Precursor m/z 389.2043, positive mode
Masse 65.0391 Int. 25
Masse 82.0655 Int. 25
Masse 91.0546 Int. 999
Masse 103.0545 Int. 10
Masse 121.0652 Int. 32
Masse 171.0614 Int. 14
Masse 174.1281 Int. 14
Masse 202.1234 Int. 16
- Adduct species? [M+H]+
- Deduce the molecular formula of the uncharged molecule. C22H26F2N2O2
- Write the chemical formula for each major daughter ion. 121.0652 C8H9O+, 91.0546 C7H7+
- Please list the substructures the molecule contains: amide, tertiary amine, benzene ring, piperidine
- What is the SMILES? c1(CCNC(=O)C2CCN(Cc3ccccc3)CC2)ccc(OC(F)F)cc1
- Compound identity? 1-benzyl-N-{2-[4-(difluoromethoxy)phenyl]ethyl}piperidine-4-carboxamide
- Which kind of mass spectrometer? Bruker timsTOF Pro 2
- CE: 60 eV
- Collision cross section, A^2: 183.7
